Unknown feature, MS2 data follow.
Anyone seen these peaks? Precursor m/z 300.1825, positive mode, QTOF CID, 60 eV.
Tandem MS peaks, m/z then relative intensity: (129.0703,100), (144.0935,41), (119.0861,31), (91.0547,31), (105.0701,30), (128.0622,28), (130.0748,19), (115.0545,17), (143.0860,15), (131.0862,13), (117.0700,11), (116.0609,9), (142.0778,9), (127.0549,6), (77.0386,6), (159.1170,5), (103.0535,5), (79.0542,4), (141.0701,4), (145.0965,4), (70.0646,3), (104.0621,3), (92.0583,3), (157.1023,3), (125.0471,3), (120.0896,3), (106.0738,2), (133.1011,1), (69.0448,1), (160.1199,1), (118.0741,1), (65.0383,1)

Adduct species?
[M+H]+
Formula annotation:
C16H21N5O
Inferred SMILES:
[nH]1nnc(CCC(=O)N2CCCC2c2ccc(C)c(C)c2)n1
Name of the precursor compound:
1-[2-(3,4-dimethylphenyl)pyrrolidin-1-yl]-3-(2H-1,2,3,4-tetrazol-5-yl)propan-1-one
